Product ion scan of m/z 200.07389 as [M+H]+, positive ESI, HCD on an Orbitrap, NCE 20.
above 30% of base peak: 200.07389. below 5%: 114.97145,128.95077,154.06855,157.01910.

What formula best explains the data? C9H13NO2S. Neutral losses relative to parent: CH2O2 (formic acid (or H2O + CO)) to 154.06855. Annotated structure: Cc1nc(CC(C)C)c(C(=O)O)s1.
